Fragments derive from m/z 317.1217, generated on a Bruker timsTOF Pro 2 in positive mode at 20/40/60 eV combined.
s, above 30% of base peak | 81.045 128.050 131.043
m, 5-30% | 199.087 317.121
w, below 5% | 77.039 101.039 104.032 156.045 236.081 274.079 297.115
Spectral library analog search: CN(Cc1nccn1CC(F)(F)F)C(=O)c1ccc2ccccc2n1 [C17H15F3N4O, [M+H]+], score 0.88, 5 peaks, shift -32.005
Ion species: [M+H]+
Monoisotopic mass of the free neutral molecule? 316.1136
Predicted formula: C16H14F2N4O
What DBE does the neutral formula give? 11
Structure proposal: CN(Cc1nccn1C(F)F)C(=O)c1ccc2ccccc2n1
Name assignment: N-{[1-(difluoromethyl)-1H-imidazol-2-yl]methyl}-N-methylquinoline-2-carboxamide
